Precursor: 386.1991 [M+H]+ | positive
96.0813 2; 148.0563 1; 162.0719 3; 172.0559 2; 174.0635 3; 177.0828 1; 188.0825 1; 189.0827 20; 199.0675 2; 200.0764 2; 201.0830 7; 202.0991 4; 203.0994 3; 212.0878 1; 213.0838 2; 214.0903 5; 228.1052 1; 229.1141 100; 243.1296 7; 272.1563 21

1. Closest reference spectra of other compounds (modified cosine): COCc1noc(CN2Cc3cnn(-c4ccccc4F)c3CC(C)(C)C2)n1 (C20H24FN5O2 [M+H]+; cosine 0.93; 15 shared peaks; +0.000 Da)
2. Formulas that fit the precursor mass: C20H24FN5O2 (+1.1 ppm), C12H25F6N5O2 (+1.5 ppm), C15H24F5N5O (+4.5 ppm), C16H33Cl2N3O3 (+5.0 ppm), C11H28ClN9O4 (-9.0 ppm); 58 CHNOPSFCl formulas within 10 ppm
3. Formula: C20H24FN5O2
4. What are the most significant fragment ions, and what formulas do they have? 272.1563 C16H19FN3+; 243.1296 C15H16FN2+; 229.1141 C14H14FN2+; 201.0830 C12H10FN2+; 189.0827 C11H10FN2+
5. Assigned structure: CC1(C)Cc2c(cnn2-c2ccc(F)cc2)CN(Cc2nc(COC)no2)C1
6. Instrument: Bruker timsTOF Pro 2
7. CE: 40 eV
8. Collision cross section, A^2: 194.6
